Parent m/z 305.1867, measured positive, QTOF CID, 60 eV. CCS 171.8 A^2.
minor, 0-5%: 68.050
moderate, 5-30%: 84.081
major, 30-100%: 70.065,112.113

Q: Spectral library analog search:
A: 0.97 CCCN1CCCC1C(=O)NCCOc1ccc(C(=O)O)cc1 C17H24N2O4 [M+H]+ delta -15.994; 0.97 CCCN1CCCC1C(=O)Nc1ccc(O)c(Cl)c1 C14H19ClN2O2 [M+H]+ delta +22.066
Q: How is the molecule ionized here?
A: [M+H]+
Q: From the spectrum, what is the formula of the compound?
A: C17H24N2O3
Q: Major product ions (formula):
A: 112.113 C7H14N+; 84.081 C5H10N+; 70.065 C4H8N+
Q: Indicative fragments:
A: 70.065 = pyrrolinium (proline/pyrrolidine immonium)
Q: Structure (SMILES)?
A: CCCN1CCCC1C(=O)NCCc1ccc(C(=O)O)cc1
